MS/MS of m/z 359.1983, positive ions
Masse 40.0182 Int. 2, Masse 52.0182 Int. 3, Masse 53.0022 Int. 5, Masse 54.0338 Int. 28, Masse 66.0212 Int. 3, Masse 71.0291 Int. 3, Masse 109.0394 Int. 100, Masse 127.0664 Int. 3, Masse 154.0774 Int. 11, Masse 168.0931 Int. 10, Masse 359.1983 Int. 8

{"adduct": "[M+H]+", "neutral_mass": "358.1917", "candidate_formulas": "C18H23FN6O (-2.0 ppm), C12H31ClN6O2S (-2.1 ppm), C20H26F4O (-2.7 ppm), C20H27ClN4 (-3.9 ppm); 29 CHNOPSFCl formulas within 5 ppm", "formula": "C18H23FN6O", "smiles": "CCc1ncnc(N2CCC3CN(C(=O)c4ccnn4C)CC3C2)c1F", "instrument": "Orbitrap ID-X, MSn scans merged into one pseudo-MS2", "collision_energy": "stepped or merged NCE 20/40/45/60"}
